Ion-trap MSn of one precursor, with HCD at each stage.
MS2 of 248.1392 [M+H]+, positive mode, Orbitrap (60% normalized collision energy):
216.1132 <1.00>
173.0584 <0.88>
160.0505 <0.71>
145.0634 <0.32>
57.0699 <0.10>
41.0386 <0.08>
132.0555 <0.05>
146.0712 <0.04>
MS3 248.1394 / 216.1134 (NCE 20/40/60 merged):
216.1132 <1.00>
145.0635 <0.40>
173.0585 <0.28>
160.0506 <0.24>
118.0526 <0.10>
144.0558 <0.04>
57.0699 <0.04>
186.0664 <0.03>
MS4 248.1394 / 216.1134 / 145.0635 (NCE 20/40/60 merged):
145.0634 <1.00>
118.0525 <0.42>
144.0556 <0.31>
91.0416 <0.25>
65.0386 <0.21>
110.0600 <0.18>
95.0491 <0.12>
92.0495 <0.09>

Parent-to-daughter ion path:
C13H18N3O2+, minus CH4O gives C12H14N3O+, minus C4H7O gives C8H7N3+
1. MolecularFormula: C13H17N3O2
2. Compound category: 2-benzimidazolylcarbamic acid esters
3. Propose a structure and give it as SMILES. C(=O)(Nc1nc2ccc(CCCC)cc2[nH]1)OC
4. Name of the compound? Parbendazole
